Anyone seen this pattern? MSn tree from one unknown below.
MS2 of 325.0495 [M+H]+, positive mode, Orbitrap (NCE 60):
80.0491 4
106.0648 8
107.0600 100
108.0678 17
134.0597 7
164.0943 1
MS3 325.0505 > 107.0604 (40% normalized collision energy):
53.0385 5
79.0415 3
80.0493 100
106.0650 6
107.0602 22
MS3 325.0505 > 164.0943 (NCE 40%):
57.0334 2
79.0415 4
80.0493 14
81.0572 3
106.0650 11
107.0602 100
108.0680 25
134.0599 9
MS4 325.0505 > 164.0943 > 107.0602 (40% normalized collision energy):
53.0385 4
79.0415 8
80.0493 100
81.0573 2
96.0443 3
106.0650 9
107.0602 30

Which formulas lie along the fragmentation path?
C15H15Cl2N2O2+ -(C9H8Cl2O2)-> C6H7N2+
C15H15Cl2N2O2+ -(C6H3Cl2O)-> C9H12N2O+ -(C3H5O)-> C6H7N2+
{"formula": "C15H14Cl2N2O2", "name": "2-(2,4-dichlorophenoxy)-N-(pyridin-4-ylmethyl)propanamide", "smiles": "c1cnccc1CNC(=O)C(C)Oc1ccc(Cl)cc1Cl"}
